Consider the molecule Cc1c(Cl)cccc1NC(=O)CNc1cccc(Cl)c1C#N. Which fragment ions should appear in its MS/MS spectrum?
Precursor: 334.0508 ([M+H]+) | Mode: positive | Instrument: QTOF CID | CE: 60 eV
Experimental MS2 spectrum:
[102.034, 100.0]|[165.022, 93.8]|[138.011, 82.9]|[107.073, 51.4]|[142.042, 37.2]|[125.015, 33.9]|[111.000, 33.5]|[75.023, 16.8]|[106.065, 14.5]|[129.045, 14.4]
CCS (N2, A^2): 175.6
